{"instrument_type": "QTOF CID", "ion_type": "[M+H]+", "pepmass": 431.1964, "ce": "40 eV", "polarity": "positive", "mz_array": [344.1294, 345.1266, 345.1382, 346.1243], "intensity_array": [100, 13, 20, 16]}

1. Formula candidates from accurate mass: C19H31F4O4P (-1.1 ppm), C21H27ClN6O2 (+1.7 ppm), C16H32FN2O8P (+2.5 ppm), C27H24F2N2O (+8.0 ppm); 147 CHNOPSFCl formulas within 10 ppm
2. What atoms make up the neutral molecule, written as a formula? C21H27ClN6O2
3. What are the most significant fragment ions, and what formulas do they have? 344.1294 C17H19ClN5O+
4. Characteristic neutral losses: C4H9NO (morpholine) to 344.1294
5. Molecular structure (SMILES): CN1CCN(c2cc(NCC(c3ccc(Cl)cc3)N3CCOCC3)ncn2)CC1=O
